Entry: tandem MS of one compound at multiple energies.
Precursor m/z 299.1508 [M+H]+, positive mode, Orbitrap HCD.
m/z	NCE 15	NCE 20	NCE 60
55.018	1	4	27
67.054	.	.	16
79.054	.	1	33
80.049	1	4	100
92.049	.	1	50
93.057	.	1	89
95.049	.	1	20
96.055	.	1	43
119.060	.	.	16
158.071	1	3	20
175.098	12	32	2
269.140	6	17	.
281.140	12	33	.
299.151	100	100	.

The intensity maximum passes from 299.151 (C16H19N4O2+) at low energy to 80.049 (C5H6N+) at high energy.
Formula: C16H18N4O2
2D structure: O=C(Nc1cnn(Cc2ccncc2)c1)C1CC12CCOC2
